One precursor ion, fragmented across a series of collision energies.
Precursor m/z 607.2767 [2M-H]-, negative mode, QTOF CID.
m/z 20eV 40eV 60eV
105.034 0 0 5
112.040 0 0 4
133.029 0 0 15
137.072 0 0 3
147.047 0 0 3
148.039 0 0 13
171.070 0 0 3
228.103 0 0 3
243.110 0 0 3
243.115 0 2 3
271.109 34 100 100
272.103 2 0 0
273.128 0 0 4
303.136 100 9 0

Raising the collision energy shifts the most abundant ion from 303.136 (C16H19N2O4-) to 271.109 (C15H15N2O3-).
Fragments	303.136 C16H19N2O4-; 271.109 C15H15N2O3-; 148.039 C8H6NO2-; 133.029 C8H5O2-
Formula	C16H20N2O4
Smiles	COC(C(=O)N1C2CCC1CC(=O)NC2)c1ccc(O)cc1
